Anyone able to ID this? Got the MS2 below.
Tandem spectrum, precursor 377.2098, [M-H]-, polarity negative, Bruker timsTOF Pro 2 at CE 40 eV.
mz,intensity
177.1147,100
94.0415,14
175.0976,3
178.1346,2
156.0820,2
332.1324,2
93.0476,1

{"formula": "C21H26N6O", "name": "N-[2-(4-methyl-1H-indol-3-yl)ethyl]-4-[(pyridazin-3-yl)amino]piperidine-1-carboxamide", "smiles": "Cc1cccc2[nH]cc(CCNC(=O)N3CCC(Nc4cccnn4)CC3)c12"}
